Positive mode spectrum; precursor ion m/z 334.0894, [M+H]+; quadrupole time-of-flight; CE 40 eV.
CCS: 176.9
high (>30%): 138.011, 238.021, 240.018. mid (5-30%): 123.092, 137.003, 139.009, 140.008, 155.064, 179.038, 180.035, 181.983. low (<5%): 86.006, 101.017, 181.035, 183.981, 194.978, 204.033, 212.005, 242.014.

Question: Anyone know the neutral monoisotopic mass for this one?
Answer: 333.0815
Question: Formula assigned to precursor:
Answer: C15H17ClN5S+
Question: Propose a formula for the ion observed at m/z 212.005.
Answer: C8H7ClN3S+
Question: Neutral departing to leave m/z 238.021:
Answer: C5H8N2
Question: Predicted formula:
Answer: C15H16ClN5S
Question: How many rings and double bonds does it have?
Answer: 10
Question: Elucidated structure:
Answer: n1(CCSc2nnc(-c3ccc(Cl)cc3)[nH]2)nc(C)cc1C
